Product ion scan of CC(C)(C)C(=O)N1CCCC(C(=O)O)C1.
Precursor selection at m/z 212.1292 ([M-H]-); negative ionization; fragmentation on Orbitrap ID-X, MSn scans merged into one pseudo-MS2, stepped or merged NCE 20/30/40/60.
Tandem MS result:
+++, above 30% of base peak:
41.998 [CNO-] / 100.077 [C5H10NO-] / 168.139 [C10H18NO-] / 212.128 [C11H18NO3-]
